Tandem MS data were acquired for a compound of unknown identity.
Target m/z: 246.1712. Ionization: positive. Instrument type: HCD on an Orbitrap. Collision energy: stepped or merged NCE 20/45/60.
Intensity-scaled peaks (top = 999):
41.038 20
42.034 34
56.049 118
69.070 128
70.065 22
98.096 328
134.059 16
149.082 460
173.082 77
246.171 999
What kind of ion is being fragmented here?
[M+H]+
If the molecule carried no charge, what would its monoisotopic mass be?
245.1640
Parent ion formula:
C13H20N5+
Annotated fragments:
173.082 C9H9N4+, 149.082 C7H9N4+, 98.096 C6H12N+, 69.070 C5H9+, 56.049 C3H6N+
Suggest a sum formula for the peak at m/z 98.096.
C6H12N+
From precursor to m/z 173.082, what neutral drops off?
C4H11N
Which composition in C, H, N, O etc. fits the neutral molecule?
C13H19N5
Note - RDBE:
7
What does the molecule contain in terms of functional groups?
secondary amine; piperidine; pyrimidine
Structure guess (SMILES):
CC1CCNCC1N(C)c1ncnc2[nH]ccc12
